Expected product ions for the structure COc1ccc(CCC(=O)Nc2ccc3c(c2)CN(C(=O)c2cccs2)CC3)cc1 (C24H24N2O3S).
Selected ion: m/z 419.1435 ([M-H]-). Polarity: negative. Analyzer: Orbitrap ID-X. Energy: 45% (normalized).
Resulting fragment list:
s [> 30 %]: 257.0748	119.0496	419.1439	41.9980 | m [5–30 %]: 82.9955	360.1053	280.1339	173.0718
